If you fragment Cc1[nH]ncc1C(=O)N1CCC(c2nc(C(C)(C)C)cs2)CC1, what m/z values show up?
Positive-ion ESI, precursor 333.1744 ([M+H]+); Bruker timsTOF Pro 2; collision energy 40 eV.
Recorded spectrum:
'225.142': 67 "C12H21N2S+"
'223.127': 7 "C12H19N2S+"
'208.116': 11 "C12H18NS+"
'196.116': 2 "C11H18NS+"
'142.069': 3 "C7H12NS+"
'126.038': 3 "C6H8NS+"
'109.040': 100 "C5H5N2O+"
Collision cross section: 177.3
